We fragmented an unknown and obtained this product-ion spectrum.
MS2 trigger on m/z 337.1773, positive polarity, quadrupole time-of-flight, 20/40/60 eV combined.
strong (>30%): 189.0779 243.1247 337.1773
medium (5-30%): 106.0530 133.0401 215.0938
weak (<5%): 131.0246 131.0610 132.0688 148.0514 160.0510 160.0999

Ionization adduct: [M+H]+. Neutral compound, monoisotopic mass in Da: 336.1699. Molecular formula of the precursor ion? C18H21N6O+. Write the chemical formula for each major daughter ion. 243.1247 C13H15N4O+; 215.0938 C11H11N4O+; 189.0779 C9H9N4O+; 160.0999 C10H12N2+; 106.0530 C6H6N2+. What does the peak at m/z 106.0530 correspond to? C6H6N2+. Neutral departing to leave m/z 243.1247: C5H6N2. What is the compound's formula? C18H20N6O. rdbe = 12. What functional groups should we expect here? aniline nitrogen, pyridine, piperidine. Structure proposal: Cc1noc(-c2cccnc2N2CCC(Nc3cccnc3)CC2)n1.
